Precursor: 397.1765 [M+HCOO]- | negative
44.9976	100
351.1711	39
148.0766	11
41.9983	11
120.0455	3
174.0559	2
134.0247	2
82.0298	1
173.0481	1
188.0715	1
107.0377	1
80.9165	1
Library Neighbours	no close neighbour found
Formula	C21H24N2O3
Precursor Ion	C22H25N2O5-
Fragments	351.1711 C21H23N2O3-, 148.0766 C9H10NO-, 41.9983 CNO-
Diagnostic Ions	41.9983 = cyanate
Groups	amide; lactam; methoxy; benzene ring
Smiles	COc1ccc(N2CC(CNC(=O)c3ccc(C)c(C)c3)CC2=O)cc1
Instrument	Orbitrap ID-X, MSn scans merged into one pseudo-MS2
Collision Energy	NCE 15/20/40/60 merged
